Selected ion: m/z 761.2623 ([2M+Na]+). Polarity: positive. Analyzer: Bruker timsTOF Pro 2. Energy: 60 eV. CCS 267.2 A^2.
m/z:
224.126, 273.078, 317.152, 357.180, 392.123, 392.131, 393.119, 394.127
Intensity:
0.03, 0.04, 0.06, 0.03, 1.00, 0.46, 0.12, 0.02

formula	C16H23N3O5S
groups	amide; phenol; tertiary amine; sulfonamide; benzene ring; morpholine; pyrrolidine
smiles	S(=O)(=O)(c1ccc(O)c(NC(=O)C2CN(C)CCO2)c1)N1CCCC1
